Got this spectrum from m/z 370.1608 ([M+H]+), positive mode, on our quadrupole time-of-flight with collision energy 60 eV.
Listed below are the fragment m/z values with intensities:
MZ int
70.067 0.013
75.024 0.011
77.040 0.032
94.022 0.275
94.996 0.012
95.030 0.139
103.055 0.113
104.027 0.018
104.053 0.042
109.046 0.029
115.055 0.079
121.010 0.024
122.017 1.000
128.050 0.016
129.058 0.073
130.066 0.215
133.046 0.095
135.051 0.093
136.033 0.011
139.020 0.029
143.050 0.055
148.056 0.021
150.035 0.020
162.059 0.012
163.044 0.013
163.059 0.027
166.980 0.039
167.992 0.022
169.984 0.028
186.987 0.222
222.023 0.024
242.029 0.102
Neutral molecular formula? C17H24FN3O3S
Structural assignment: C1(N(CCC)C(=O)c2ccc(F)c(S(=O)(=O)NC3CC3)c2)CCNC1
